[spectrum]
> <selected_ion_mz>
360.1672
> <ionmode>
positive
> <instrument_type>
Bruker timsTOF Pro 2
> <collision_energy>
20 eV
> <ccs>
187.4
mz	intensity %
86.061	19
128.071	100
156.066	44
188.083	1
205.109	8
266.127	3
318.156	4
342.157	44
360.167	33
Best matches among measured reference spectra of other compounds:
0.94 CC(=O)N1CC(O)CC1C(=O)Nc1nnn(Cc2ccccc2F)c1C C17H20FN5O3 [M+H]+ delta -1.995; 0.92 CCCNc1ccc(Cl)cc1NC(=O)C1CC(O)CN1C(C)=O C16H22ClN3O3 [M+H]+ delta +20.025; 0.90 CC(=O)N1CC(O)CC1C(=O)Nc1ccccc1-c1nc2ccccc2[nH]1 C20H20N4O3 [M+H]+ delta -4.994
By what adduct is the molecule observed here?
[M+H]+
Q: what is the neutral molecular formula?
C17H21N5O4
Top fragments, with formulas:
342.157 C17H20N5O3+; 156.066 C7H10NO3+; 128.071 C6H10NO2+
Which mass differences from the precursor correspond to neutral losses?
H2O (water) to 342.157
Identify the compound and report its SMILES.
CC(=O)N1CC(O)CC1C(=O)NCc1nc(COc2ccccc2)n[nH]1
